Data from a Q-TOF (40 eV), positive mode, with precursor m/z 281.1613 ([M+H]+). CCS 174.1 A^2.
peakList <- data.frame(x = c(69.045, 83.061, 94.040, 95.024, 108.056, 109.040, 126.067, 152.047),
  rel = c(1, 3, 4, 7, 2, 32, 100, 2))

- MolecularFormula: C13H20N4O3
- SMILES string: COc1nccc(NC(=O)NC2CCOC(C)(C)C2)n1
